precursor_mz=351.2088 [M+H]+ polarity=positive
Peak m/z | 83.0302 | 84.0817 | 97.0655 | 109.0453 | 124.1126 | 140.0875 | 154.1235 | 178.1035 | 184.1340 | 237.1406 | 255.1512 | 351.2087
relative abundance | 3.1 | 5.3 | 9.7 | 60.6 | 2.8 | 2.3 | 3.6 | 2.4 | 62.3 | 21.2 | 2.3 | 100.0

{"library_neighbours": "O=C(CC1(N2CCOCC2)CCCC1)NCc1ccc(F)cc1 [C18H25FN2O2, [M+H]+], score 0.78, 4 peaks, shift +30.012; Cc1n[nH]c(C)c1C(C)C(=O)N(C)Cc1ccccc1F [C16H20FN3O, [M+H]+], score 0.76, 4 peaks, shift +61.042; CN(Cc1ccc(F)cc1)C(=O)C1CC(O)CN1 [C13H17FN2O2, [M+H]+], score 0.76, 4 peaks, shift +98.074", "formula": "C19H27FN2O3", "precursor_ion": "C19H28FN2O3+", "fragments": "237.1406 C13H18FN2O+, 184.1340 C10H18NO2+, 154.1235 C9H16NO+, 109.0453 C7H6F+, 97.0655 C6H9O+, 84.0817 C5H10N+", "diagnostic_ions": "109.0453 = fluorobenzyl", "smiles": "C(C(=O)N(C)Cc1ccc(F)cc1)N1CC(C)OC2(CCOCC2)C1", "instrument": "Bruker timsTOF Pro 2", "collision_energy": "20/40/60 eV combined", "ccs": "187.6"}
